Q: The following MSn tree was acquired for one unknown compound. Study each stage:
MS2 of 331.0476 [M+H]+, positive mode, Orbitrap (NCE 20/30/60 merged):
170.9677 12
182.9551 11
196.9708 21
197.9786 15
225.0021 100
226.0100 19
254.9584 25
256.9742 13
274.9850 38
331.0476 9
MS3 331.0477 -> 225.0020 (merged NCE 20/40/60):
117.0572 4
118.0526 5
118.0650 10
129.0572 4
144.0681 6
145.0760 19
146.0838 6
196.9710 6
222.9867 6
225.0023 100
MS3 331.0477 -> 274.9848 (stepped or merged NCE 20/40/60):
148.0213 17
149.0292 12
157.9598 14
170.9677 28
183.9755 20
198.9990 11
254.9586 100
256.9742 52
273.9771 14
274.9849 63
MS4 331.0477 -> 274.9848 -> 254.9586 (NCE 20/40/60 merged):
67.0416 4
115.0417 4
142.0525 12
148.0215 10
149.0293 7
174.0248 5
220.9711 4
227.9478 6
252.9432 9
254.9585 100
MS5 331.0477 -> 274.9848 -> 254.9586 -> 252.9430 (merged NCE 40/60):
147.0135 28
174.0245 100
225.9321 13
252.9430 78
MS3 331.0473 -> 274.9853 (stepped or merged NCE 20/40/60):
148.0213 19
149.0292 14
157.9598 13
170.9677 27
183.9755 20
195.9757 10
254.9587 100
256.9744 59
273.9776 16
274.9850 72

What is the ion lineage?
C13H20BrN2OS+ -(C4H10OS)-> C9H10BrN2+
C13H20BrN2OS+ -(C4H8)-> C9H12BrN2OS+ -(H4O)-> C9H8BrN2S+ -(H2)-> C9H6BrN2S+
Q: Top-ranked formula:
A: C13H19BrN2OS
Q: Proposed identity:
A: 3-bromo-5-((S)-1-((S)-tert-butylsulfinyl)pyrrolidin-2-yl)pyridine
Q: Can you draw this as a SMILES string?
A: CC(C)(C)[S+]([O-])N1CCCC1c1cncc(Br)c1
